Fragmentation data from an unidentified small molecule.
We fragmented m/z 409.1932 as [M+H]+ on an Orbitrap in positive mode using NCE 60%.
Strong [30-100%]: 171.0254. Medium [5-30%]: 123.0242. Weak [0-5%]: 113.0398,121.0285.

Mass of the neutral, [M+H]+ basis: 409.1932 - 1.0073 = 408.1859 Da
Accurate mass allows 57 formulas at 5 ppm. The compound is C21H26F2N2O4 (-0.3 ppm, 9 rings plus double bonds).
Can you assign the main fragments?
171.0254 C8H5F2O2+, loss of C13H22N2O2
123.0242 C7H4FO+, loss of C14H23FN2O3
Taken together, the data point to O=C(C1CCCN1C(=O)c1ccccc1OC(F)F)N1CC(C2CCOCC2)C1 (C21H26F2N2O4).
